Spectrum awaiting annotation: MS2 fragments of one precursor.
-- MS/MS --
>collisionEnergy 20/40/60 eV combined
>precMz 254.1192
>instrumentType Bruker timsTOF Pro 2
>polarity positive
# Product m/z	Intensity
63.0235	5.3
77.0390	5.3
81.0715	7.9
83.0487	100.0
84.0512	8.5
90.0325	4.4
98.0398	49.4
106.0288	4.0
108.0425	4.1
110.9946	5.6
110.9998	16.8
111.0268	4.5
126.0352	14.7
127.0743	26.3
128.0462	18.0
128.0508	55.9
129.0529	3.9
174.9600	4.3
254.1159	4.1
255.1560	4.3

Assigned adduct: [M+H]+. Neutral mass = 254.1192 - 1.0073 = 253.1119 Da.
Mass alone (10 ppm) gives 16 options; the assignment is C13H16FNO3, error +2.0 ppm, RDBE 6.
With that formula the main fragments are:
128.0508 C6H7FNO+, loss of C7H10O2
127.0743 C7H11O2+, loss of C6H6FNO
126.0352 C6H5FNO+, loss of C7H12O2
98.0398 C5H5FN+, loss of C8H12O3
83.0487 C5H7O+, loss of C8H10FNO2
These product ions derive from O=C(CC1CCOCC1)Nc1c(O)cccc1F, molecular formula C13H16FNO3.
